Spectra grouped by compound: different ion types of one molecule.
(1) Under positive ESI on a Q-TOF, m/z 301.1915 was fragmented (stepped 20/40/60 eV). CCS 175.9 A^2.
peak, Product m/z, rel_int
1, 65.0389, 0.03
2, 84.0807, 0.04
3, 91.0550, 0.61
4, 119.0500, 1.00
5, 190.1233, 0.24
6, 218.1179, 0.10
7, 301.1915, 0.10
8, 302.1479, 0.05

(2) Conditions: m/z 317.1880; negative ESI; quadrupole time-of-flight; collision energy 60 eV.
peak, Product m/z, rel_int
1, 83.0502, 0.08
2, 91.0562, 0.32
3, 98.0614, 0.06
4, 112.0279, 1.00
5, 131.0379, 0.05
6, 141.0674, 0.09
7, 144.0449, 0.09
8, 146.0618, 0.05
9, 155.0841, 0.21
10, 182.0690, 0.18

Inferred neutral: 318.1948 from 301.1915 as [M+H-H2O]+, 318.1953 from 317.1880 as [M-H]-
FORMULA: C18H26N2O3
FRAGMENTS: from the [M-H]- precursor, 182.0690 C8H10N2O3-, 155.0841 C7H11N2O2-, 144.0449 C9H6NO-, 141.0674 C6H9N2O2-, 91.0562 C7H7-
SMILES: Cc1ccccc1C(=O)NC(C(=O)NCC(O)C1CC1)C(C)C
